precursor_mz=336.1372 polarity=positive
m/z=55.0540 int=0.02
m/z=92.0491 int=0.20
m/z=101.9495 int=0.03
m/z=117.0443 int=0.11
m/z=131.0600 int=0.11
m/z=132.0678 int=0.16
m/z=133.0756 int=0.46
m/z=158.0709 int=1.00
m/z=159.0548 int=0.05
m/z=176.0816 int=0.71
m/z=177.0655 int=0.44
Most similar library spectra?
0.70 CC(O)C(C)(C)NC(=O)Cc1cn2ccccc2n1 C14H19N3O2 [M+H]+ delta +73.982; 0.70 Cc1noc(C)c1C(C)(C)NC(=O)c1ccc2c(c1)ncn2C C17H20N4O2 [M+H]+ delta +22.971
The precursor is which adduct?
[M+H]+
Molecular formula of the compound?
C16H21N3O3S
Peak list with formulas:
176.0816 C9H10N3O+; 159.0548 C9H7N2O+; 158.0709 C9H8N3+; 133.0756 C8H9N2+; 132.0678 C8H8N2+; 131.0600 C8H7N2+; 117.0443 C7H5N2+
Output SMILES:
Cn1cnc2cc(C(=O)NS(=O)(=O)CC3CCCCC3)ccc21
Instrument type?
Orbitrap ID-X
Which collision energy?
60% (normalized)
